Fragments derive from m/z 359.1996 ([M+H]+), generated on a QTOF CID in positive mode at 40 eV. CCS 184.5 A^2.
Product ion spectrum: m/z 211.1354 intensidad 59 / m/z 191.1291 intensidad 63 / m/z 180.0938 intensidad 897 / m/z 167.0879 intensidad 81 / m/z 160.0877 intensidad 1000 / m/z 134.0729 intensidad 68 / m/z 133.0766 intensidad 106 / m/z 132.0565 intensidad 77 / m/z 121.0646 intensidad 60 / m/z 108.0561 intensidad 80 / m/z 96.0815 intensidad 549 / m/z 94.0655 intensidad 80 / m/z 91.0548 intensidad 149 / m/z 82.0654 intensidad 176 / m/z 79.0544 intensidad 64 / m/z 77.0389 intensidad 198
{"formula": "C18H23FN6O", "smiles": "O=C(CCC1(CCC#C)N=N1)N(C)CC1CC(F)CN1c1ccncn1"}
